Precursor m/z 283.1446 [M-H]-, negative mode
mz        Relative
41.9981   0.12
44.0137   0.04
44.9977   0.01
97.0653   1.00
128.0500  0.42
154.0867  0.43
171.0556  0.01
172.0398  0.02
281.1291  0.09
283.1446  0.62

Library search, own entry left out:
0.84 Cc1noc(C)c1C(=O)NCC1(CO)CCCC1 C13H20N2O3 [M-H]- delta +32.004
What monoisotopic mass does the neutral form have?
284.1525
From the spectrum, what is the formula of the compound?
C17H20N2O2
Top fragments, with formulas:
154.0867 C8H12NO2-; 128.0500 C9H6N-; 97.0653 C6H9O-
Diagnostic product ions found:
41.9981 = cyanate
Notes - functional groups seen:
amide, alcohol, benzene ring, pyridine
Candidate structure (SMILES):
O=C(NCC1(CO)CCCC1)c1ccnc2ccccc12
Instrument:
Orbitrap ID-X
CE:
30% (normalized)
